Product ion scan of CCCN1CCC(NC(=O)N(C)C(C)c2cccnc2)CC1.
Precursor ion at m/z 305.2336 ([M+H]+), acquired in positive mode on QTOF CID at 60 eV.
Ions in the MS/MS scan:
above 30% of base peak: 106.066 [C7H8N+]
5-30%: 78.034 [C5H4N+] 77.039 [C6H5+] 126.128 [C8H16N+] 84.081 [C5H10N+] 79.054 [C6H7+] 98.097 [C6H12N+]
below 5%: 80.049 [C5H6N+] 169.134 [C9H17N2O+] 96.081 [C6H10N+] 124.112 [C8H14N+]
CCS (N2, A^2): 174.8
